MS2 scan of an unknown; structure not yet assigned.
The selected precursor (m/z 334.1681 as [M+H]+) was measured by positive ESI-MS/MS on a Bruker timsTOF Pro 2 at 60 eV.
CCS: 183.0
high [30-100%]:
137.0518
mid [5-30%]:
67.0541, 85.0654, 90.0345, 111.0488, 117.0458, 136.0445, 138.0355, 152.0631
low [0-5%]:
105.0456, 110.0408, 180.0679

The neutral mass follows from [M+H]+ as 334.1681 - 1.0073 = 333.1608 Da.
37 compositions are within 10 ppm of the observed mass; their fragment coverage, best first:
C16H20FN5O2 +2.2 ppm, 97%
C21H20FN3 -9.9 ppm, 94%
C17H24N3O2P +0.6 ppm, 93%
Result: C16H20FN5O2 explains the most MS/MS signal at +2.2 ppm, RDBE 9.
Assigned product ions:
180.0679 C7H7FN5+, loss of C9H14O2
138.0355 C7H5FNO+, loss of C9H16N4O
111.0488 C6H6FN+, loss of C10H15N4O2
85.0654 C5H9O+, loss of C11H12FN5O
67.0541 C5H7+, loss of C11H14FN5O2
Substructure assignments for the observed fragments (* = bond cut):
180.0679 *Nc1ccc(-c2nnnn2*)c(F)c1
138.0355 *C(=O)Nc1ccc(*)c(F)c1
111.0488 *Nc1ccc(*)c(F)c1
85.0654 *C1CCCOC1
Our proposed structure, CC(C)n1nnnc1-c1ccc(NC(=O)C2CCCOC2)cc1F, matches the formula C16H20FN5O2.
